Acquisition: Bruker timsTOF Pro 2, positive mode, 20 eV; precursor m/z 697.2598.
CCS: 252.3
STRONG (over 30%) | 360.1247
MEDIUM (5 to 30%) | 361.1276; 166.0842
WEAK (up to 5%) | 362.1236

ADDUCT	[2M+Na]+
FORMULA	C17H23NO4S
RDBE	7
SMILES	O=C(CS(=O)(=O)C1CCCc2ccccc21)NCC1CCCO1
NAME	N-[(oxolan-2-yl)methyl]-2-(1,2,3,4-tetrahydronaphthalene-1-sulfonyl)acetamide
